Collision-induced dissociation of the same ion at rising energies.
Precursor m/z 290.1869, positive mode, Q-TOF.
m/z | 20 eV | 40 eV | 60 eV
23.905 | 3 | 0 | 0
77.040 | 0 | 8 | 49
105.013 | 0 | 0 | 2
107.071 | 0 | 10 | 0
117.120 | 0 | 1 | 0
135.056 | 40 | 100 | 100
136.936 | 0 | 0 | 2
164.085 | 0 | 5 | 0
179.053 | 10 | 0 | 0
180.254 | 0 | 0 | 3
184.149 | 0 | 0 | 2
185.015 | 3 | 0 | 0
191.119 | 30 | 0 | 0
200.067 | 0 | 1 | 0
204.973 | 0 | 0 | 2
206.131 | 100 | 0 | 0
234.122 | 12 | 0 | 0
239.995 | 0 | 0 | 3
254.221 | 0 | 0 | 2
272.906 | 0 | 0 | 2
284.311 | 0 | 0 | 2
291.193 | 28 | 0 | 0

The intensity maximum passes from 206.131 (C11H16N3O+) at low energy to 135.056 (C7H7N2O+) at high energy.
{"adduct": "[M+H-NH3]+", "fragments": "206.131 C11H16N3O+; 191.119 C11H15N2O+; 135.056 C7H7N2O+", "formula": "C16H26N4O2", "smiles": "CC(C)N(CC(N)=O)C(=O)c1cc(C2CC2)n(C(C)(C)C)n1", "name": "2-[1-(1-tert-butyl-5-cyclopropyl-1H-pyrazol-3-yl)-N-(propan-2-yl)formamido]acetamide"}
